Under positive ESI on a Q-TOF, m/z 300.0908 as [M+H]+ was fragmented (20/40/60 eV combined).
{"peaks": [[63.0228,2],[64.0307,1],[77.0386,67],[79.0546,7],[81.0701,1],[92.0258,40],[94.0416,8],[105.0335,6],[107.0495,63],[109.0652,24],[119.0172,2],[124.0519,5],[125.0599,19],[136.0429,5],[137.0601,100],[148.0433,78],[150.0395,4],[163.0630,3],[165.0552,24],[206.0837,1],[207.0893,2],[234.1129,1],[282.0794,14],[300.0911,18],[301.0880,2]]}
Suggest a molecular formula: C13H17NO5S. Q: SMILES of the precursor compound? COc1cccc(OCC(=O)NC2CCS(=O)(=O)C2)c1.
